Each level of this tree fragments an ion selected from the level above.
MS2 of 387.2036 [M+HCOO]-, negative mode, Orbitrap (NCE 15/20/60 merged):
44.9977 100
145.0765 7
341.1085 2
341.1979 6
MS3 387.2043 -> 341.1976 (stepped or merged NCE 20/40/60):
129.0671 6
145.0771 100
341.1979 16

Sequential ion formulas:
C20H27N4O4- -(CH2O2)-> C19H25N4O2-
Q: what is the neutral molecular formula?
C19H26N4O2
Proposed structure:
CCc1nc2ccccc2n1C1CCN(C(=O)C(C)NC(C)=O)CC1
